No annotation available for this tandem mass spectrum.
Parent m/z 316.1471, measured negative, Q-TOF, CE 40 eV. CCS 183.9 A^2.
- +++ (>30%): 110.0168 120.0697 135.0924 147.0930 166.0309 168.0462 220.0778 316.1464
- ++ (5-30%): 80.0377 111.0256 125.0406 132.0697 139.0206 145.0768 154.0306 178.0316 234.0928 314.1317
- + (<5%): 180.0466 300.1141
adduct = [M-H]-
neutral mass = 317.1540
precursor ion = C17H19FN3O2-
fragments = 220.0778 C12H11FNO2-, 168.0462 C8H7FNO2-, 166.0309 C8H5FNO2-, 147.0930 C9H11N2-, 135.0924 C8H11N2-
formula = C17H20FN3O2
rdbe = 9
groups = amide, methoxy, benzene ring, piperidine, imidazole, aryl fluoride
smiles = COc1cc(C(=O)N2CCC(Cc3ncc[nH]3)CC2)ccc1F
